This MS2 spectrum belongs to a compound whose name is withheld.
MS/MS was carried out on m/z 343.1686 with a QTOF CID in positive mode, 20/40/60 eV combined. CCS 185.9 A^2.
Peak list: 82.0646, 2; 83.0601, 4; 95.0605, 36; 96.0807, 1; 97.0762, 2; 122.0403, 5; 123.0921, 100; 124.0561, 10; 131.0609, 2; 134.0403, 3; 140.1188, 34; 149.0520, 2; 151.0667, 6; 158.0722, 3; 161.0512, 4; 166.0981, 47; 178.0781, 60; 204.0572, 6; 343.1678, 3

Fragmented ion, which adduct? [M+H]+. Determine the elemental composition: C17H19FN6O. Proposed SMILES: Cc1cc(CC(C)NC(=O)Nc2cnn(-c3ccccc3F)c2)n[nH]1.
